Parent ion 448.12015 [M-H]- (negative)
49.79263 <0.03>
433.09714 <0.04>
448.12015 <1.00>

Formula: C25H20FNO6
Fragments: 433.09714 C24H16FNO6-
Smiles: COc1cc(C(=O)Nc2ccc3oc(-c4ccccc4F)cc(=O)c3c2)cc(OC)c1OC
Instrument: Orbitrap ID-X
Collision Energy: 20% (normalized)
